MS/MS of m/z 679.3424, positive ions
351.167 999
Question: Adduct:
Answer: [2M+Na]+
Question: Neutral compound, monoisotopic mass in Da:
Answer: 328.1762
Question: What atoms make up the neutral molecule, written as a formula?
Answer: C17H23F3N2O
Question: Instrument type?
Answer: Bruker timsTOF Pro 2
Question: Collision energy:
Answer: stepped 20/40/60 eV
Question: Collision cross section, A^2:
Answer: 250.3
